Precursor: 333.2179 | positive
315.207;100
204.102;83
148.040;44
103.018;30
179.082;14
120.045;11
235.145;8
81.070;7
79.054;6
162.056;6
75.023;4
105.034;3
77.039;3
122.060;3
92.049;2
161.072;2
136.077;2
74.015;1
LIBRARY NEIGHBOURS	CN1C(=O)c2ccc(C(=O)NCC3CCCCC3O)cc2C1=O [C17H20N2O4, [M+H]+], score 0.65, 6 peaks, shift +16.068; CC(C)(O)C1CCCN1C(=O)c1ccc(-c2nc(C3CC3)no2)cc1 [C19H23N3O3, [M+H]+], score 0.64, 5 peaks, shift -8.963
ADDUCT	[M+H]+
FORMULA	C19H28N2O3
FRAGMENTS	315.207 C19H27N2O2+; 235.145 C13H19N2O2+; 204.102 C12H14NO2+; 179.082 C9H11N2O2+; 148.040 C8H6NO2+; 120.045 C7H6NO+; 103.018 C7H3O+; 81.070 C6H9+
SMILES	CN(CC1(O)CCCC1)C(=O)c1ccc(C(=O)NC(C)(C)C)cc1
INSTRUMENT	Bruker timsTOF Pro 2
COLLISION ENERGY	20/40/60 eV combined
CCS	194.0
